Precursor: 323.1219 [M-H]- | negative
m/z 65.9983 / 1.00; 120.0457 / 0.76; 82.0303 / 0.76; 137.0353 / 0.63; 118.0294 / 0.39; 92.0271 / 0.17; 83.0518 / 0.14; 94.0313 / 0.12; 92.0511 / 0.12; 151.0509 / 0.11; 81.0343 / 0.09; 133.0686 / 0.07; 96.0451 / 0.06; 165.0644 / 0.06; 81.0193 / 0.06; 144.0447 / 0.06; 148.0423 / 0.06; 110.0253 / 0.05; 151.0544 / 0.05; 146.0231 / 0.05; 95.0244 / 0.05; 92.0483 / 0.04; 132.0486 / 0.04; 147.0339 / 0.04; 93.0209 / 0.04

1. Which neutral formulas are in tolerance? C16H18F2N2O3 (+1.9 ppm), C11H22ClFN6S (-2.3 ppm), C10H20F4N2O5 (-5.1 ppm), C14H15F3N6 (-5.7 ppm), C9H15F3N8O2 (+6.7 ppm); 47 CHNOPSFCl formulas within 10 ppm
2. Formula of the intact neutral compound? C16H18F2N2O3
3. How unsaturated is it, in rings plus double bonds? 8
4. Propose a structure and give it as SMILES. CCc1noc(C)c1C(=O)NCc1cccc(OCC(F)F)c1
5. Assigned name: N-{[3-(2,2-difluoroethoxy)phenyl]methyl}-3-ethyl-5-methyl-1,2-oxazole-4-carboxamide
6. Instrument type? Bruker timsTOF Pro 2
7. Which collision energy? 60 eV
8. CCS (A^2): 175.6
